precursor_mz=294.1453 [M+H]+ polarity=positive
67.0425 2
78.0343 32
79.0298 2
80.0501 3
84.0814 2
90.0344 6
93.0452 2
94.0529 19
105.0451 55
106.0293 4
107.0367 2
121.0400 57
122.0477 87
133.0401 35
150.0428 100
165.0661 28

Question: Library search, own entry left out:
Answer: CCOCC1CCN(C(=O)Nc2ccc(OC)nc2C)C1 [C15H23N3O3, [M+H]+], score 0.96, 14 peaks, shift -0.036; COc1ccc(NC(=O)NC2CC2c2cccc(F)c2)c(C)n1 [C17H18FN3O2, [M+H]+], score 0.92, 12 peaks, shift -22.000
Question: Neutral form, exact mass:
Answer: 293.1376
Question: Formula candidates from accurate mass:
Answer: C14H19N3O4 (+1.6 ppm), C12H24FN3S2 (-5.3 ppm), C11H23N3O4S (-9.9 ppm); 21 CHNOPSFCl formulas within 10 ppm
Question: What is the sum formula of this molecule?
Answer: C14H19N3O4
Question: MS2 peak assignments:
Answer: 150.0428 C7H6N2O2+, 133.0401 C7H5N2O+, 122.0477 C6H6N2O+, 121.0400 C6H5N2O+, 105.0451 C6H5N2+
Question: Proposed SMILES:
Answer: COc1ccc(NC(=O)N2CCC(C)(C(=O)O)C2)c(C)n1
Question: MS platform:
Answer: Bruker timsTOF Pro 2
Question: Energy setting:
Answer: 60 eV
Question: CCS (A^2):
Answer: 169.6
